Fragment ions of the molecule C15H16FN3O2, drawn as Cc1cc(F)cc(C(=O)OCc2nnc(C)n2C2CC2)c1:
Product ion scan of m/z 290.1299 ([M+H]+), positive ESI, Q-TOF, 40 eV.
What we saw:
    137.040=0.61
    136.087=1.00
    109.045=0.47
    83.029=0.05
    82.066=0.06
    78.034=0.10
    68.050=0.15
Collision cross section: 169.5
